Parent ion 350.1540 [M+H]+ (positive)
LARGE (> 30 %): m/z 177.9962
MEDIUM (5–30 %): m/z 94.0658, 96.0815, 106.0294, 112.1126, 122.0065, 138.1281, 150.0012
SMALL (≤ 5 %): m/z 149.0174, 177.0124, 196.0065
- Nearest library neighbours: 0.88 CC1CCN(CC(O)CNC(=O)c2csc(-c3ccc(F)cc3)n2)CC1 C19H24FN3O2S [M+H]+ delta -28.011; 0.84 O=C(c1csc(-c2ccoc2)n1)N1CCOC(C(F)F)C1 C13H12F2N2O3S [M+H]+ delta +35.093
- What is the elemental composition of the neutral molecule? C17H23N3O3S
- Inferred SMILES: CC1CCN(CC(O)CNC(=O)c2csc(-c3ccoc3)n2)CC1
- Which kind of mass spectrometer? Bruker timsTOF Pro 2
- CE: 60 eV
- CCS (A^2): 186.8
